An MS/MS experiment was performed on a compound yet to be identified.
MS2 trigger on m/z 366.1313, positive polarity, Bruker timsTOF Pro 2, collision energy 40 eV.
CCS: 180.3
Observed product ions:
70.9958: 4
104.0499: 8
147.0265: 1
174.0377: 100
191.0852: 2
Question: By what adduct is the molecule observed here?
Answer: [M+H]+
Question: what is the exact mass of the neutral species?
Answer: 365.1232
Question: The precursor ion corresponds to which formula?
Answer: C17H24N3O2S2+
Question: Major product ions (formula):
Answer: 174.0377 C10H8NS+
Question: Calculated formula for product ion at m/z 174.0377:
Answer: C10H8NS+
Question: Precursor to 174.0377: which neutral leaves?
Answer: C7H16N2O2S
Question: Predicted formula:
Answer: C17H23N3O2S2
Question: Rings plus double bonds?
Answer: 8
Question: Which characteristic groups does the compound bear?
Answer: tertiary amine; sulfonamide; benzene ring; piperidine; thiazole
Question: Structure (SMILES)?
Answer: CS(=O)(=O)NCC1CCCN(Cc2csc(-c3ccccc3)n2)C1
